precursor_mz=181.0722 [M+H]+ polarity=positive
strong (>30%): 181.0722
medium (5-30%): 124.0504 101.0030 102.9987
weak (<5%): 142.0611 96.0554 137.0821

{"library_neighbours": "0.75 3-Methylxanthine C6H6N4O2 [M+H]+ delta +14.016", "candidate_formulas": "C7H8N4O2 (+1.1 ppm), C7H16OS2 (+3.7 ppm)", "formula": "C7H8N4O2", "class": "Purines and purine derivatives", "np_class": "Alkaloids > Pseudoalkaloids", "groups": "imidazole; pyrimidine", "smiles": "Cn1c(=O)c2[nH]cnc2n(C)c1=O", "name": "theophylline", "reported_from": "Paullinia cupana, Ilex paraguariensis, Theobroma cacao, Camellia sinensis and others", "instrument": "Orbitrap ID-X", "collision_energy": "NCE 20%"}
